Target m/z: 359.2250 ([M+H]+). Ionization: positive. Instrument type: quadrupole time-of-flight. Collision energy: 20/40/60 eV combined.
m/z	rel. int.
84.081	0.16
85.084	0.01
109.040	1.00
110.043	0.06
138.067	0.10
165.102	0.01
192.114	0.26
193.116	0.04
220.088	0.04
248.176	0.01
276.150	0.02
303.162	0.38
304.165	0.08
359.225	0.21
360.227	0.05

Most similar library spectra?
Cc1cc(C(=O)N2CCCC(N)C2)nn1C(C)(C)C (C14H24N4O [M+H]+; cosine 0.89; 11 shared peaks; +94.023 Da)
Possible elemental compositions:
C22H31ClN2 (+0.4 ppm), C20H27FN4O (+2.3 ppm), C15H30N6O2S (+7.3 ppm), C19H35ClN2S (-9.0 ppm), C10H31ClN10S (+9.7 ppm); 34 CHNOPSFCl formulas within 10 ppm
Top-ranked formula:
C20H27FN4O
Exercise: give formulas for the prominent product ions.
303.162 C16H20FN4O+; 192.114 C10H14N3O+; 138.067 C6H8N3O+; 109.040 C5H5N2O+; 84.081 C5H10N+
Functional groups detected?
amide; aniline nitrogen; benzene ring; piperidine; pyrazole; aryl fluoride
Propose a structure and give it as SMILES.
Cc1cc(C(=O)N2CCC(Nc3ccccc3F)CC2)nn1C(C)(C)C
